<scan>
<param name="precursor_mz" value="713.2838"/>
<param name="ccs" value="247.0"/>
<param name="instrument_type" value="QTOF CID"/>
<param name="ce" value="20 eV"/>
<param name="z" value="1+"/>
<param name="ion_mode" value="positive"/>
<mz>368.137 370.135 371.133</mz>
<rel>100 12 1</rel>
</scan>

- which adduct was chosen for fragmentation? [2M+Na]+
- Molecular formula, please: C13H23N5O4S
